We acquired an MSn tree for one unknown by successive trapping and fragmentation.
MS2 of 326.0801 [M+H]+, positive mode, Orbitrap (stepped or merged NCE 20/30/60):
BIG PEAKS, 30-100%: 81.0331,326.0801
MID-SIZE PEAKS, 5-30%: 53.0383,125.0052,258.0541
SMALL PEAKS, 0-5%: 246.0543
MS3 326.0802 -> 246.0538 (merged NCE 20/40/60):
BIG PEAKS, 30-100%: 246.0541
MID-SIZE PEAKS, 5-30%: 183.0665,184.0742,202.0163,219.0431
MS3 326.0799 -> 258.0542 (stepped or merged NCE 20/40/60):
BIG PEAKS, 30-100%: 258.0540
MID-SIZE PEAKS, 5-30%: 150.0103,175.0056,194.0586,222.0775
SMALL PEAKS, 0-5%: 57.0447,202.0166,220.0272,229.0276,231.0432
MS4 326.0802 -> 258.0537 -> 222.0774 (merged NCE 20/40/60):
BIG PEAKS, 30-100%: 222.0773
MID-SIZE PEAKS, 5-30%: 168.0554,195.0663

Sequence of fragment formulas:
C16H13ClN5O+ -(C5H4O)-> C11H9ClN5+
C16H13ClN5O+ -(C4H4O)-> C12H9ClN5+ -(ClH)-> C12H8N5+
- Formula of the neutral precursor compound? C16H12ClN5O
- Which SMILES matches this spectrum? Clc1ccccc1-n1ncc2c(NCc3ccco3)ncnc21
